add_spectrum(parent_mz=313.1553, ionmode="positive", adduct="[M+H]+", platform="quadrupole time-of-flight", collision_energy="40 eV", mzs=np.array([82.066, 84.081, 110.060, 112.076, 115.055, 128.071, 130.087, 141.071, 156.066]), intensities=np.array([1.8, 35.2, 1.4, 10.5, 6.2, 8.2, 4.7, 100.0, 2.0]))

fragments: 141.071 C11H9+; 130.087 C6H12NO2+; 128.071 C6H10NO2+; 112.076 C6H10NO+; 84.081 C5H10N+
formula: C18H20N2O3
rdbe: 10
groups: carboxylic acid; urea; benzene ring; pyrrolidine
smiles: CC1(C(=O)O)CCN(C(=O)NCc2ccc3ccccc3c2)C1
